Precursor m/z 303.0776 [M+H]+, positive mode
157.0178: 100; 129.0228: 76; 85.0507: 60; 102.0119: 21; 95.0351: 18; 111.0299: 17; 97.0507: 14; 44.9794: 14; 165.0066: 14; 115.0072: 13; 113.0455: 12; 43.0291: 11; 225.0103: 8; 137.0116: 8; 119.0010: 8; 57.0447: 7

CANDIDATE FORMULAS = C11H16ClN4O2P (+1.3 ppm), C11H10N8OS (+1.6 ppm), C10H12ClFN6O2 (+3.0 ppm), C9H12FN6O3P (+3.5 ppm); 30 CHNOPSFCl formulas within 5 ppm
FORMULA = C11H10N8OS
FRAGMENTS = 157.0178 C4H5N4OS+; 129.0228 C3H5N4S+; 85.0507 C2H5N4+
SMILES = O=C(CSc1nnnn1-c1ccccc1)Nc1ncn[nH]1
INSTRUMENT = Orbitrap ID-X, MSn scans merged into one pseudo-MS2
COLLISION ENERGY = NCE 15/20/40/60 merged
